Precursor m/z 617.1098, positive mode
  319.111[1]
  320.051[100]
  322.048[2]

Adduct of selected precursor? [2M+Na]+. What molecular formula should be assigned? C12H15N3O2S2. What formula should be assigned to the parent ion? C24H30N6NaO4S4+. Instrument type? Bruker timsTOF Pro 2. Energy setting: 20 eV. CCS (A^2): 289.6.
